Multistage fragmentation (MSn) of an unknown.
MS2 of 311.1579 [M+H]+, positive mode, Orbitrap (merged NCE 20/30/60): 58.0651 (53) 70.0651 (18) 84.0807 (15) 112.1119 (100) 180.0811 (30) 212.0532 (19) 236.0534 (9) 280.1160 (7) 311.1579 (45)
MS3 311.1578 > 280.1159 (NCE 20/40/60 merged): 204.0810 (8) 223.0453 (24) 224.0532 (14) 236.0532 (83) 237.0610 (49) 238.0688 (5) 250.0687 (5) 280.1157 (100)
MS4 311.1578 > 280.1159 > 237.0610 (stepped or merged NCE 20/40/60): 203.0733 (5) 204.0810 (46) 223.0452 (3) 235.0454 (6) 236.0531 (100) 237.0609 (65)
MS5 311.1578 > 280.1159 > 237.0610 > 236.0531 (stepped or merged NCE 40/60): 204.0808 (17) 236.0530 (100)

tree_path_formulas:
C19H23N2S+ -(CH5N)-> C18H18NS+ -(C3H7)-> C15H11NS+ -(H)-> C15H10NS+
Q: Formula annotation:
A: C19H22N2S
Q: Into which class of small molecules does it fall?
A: Benzothiazines / Phenothiazines
Q: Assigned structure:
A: CN1CCCC(CN2c3ccccc3Sc3ccccc32)C1
Q: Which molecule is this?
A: Pecazine
